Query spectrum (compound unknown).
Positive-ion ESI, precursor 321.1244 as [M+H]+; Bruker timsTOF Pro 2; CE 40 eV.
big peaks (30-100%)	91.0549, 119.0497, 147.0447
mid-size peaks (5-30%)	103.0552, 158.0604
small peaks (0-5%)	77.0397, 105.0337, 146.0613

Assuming [M+H]+, subtracting the adduct gives 321.1244 - 1.0073 = 320.1171 Da for the neutral.
Formula: C19H16N2O3, +3.2 ppm, RDBE 13 (one of 58 candidates at 10 ppm).
Peak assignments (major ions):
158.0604 C10H8NO+, loss of C9H9NO2
147.0447 C9H7O2+, loss of C10H10N2O
119.0497 C8H7O+, loss of C11H10N2O2
103.0552 C8H7+, loss of C11H10N2O3
91.0549 C7H7+, loss of C12H10N2O3; benzyl/tropylium
Substructures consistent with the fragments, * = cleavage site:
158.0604 *Cc1ncc(-c2ccccc2)o1
147.0447 *C(=O)c1ccc2c(c1)COC2
119.0497 *c1ccc2c(c1)COC2
Formula C19H16N2O3 - structure O=C(NCc1ncc(-c2ccccc2)o1)c1ccc2c(c1)COC2.
